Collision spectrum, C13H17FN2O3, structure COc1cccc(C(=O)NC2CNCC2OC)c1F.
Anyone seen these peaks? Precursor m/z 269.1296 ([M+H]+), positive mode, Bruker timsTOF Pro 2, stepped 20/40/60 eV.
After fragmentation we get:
<pre>
68.050;51 [C4H6N+],
75.023;7 [C6H3+],
77.039;22 [C6H5+],
95.030;30 [C6H4F+],
100.076;8 [C5H10NO+],
110.017;30 [C6H3FO+],
112.032;9 [C6H5FO+],
125.040;24 [C7H6FO+],
127.056;9 [C7H8FO+],
153.035;100 [C8H6FO2+],
170.062;32 [C8H9FNO2+],
237.104;40 [C12H14FN2O2+],
269.130;100 [C13H18FN2O3+]
</pre>
Collision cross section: 162.2
